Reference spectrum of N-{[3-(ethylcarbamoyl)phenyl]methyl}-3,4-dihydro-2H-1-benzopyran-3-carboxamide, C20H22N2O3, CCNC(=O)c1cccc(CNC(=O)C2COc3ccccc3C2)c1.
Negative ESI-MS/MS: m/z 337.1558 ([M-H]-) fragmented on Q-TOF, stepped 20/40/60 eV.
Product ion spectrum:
117.035:0.07, 119.051:0.03, 133.067:1.00, 147.046:0.19, 158.061:0.04, 307.146:0.08, 319.143:0.03, 337.157:0.91
